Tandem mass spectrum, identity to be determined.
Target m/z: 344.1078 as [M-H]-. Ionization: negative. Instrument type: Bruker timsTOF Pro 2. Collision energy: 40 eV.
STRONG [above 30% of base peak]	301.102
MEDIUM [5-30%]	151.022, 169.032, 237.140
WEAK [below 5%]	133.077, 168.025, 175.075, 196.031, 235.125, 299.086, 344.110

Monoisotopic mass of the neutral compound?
345.1147
Formula, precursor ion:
C17H18N3O3S-
Formula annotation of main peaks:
301.102 C16H17N2O2S-, 169.032 C8H9O2S-, 151.022 C8H7OS-
What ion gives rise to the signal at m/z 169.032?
C8H9O2S-
Name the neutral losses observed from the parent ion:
CHNO (isocyanic acid) to 301.102
Chemical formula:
C17H19N3O3S
Rings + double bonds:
10
Notes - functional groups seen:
aniline nitrogen; sulfonamide; urea; benzene ring
SMILES:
Cc1ccc(C)c(S(=O)(=O)Nc2ccc3c(c2)CCN3C(N)=O)c1
